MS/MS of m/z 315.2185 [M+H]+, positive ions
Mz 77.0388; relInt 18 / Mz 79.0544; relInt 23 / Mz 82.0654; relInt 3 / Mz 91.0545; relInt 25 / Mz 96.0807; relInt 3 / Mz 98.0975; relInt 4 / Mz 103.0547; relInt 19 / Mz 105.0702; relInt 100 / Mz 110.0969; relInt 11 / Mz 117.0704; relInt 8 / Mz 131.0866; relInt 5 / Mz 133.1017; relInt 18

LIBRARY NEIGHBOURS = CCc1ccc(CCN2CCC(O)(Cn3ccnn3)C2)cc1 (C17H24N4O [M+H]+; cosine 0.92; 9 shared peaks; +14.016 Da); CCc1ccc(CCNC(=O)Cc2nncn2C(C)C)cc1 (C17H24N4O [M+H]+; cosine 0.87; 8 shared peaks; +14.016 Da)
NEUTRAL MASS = 314.2107
FORMULA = C18H26N4O
SMILES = CCc1ccccc1CCN1CCCC(O)(Cn2ccnn2)C1
INSTRUMENT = Bruker timsTOF Pro 2
COLLISION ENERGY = 60 eV
CCS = 170.9
